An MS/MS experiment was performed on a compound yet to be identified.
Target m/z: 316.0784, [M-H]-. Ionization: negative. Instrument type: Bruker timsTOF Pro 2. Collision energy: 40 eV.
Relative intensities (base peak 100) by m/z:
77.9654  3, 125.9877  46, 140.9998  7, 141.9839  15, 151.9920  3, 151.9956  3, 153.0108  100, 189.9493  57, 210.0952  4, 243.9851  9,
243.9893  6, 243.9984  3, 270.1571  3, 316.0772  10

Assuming [M-H]-, subtracting the adduct gives 316.0784 + 1.0073 = 317.0857 Da for the neutral.
formula_candidates=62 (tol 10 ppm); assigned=C14H20ClNO3S; error=+1.4 ppm; rdbe=5
Taking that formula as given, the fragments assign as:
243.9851 C9H7ClNO3S-, loss of C5H12
210.0952 C11H16NOS-, loss of C3H3ClO2
189.9493 C6H3ClO3S-, loss of C8H16N
125.9877 C6H3ClO-, loss of C8H16NO2S
77.9654 NO2S-, loss of C14H19ClO
These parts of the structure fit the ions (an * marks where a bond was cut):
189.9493 *Oc1cc(S(*)(=O)=O)ccc1Cl
125.9877 *Oc1cc(*)ccc1Cl
77.9654 *NS(*)(=O)=O
Everything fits COc1cc(S(=O)(=O)NC2CCCCCC2)ccc1Cl, a C14H20ClNO3S molecule.
